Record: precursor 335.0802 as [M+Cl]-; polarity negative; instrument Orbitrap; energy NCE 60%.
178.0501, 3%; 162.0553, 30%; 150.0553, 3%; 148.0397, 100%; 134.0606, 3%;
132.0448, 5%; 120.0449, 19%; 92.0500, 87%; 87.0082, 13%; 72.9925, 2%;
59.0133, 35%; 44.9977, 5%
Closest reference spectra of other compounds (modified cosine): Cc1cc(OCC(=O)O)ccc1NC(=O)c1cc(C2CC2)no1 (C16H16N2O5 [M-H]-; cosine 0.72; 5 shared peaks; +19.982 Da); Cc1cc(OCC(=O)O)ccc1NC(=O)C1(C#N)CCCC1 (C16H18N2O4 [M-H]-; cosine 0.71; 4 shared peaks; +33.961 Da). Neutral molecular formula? C16H16N2O4. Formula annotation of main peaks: 148.0397 C8H6NO2-; 92.0500 C6H6N-; 59.0133 C2H3O2-. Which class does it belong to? Benzenoids / Benzene and substituted derivatives. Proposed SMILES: OC(C(=O)Nc1ccccc1)C(O)C(=O)Nc1ccccc1.
